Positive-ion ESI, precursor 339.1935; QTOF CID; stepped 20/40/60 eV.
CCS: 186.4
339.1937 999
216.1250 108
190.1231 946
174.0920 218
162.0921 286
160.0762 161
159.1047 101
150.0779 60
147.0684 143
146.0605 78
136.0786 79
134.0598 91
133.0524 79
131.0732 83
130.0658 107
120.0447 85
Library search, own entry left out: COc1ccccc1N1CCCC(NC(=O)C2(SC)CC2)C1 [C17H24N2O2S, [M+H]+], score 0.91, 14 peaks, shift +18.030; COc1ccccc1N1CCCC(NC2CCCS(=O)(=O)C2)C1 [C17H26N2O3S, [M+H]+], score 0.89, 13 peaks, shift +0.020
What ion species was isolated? [M+H]+
What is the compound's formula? C18H22N6O
Connectivity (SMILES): COc1ccccc1N1CCCC(Nc2ccc3nnc(C)n3n2)C1
